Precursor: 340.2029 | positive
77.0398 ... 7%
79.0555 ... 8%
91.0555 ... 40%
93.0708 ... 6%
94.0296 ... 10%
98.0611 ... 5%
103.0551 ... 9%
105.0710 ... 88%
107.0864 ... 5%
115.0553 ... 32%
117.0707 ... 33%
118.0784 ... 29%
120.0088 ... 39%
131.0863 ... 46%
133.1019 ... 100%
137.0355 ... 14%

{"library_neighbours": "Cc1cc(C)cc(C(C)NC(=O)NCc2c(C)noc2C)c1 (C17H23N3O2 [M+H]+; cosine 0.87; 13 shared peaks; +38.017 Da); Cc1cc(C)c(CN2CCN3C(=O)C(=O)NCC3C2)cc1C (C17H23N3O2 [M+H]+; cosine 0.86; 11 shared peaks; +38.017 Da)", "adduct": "[M+H]+", "neutral_mass": "339.1947", "formula": "C20H25N3O2", "fragments": "133.1019 C10H13+, 131.0863 C10H11+, 120.0088 C6H2NO2+, 118.0784 C9H10+, 117.0707 C9H9+, 115.0553 C9H7+, 105.0710 C8H9+, 91.0555 C7H7+", "smiles": "c1(C(=O)NC(C)c2cccc(C)c2C)c[nH]c(C(=O)N2CCCC2)c1", "instrument": "Bruker timsTOF Pro 2", "collision_energy": "60 eV", "ccs": "192.2"}
